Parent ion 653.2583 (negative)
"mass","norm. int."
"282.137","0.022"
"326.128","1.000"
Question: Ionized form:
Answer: [2M-H]-
Question: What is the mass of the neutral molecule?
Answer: 327.1331
Question: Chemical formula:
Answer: C16H17N5O3
Question: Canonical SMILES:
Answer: O=C(NC1CCCN(c2ncccn2)C1)c1ccc(C(=O)O)nc1
Question: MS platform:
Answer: Bruker timsTOF Pro 2
Question: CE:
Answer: 20 eV
Question: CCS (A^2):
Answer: 253.0
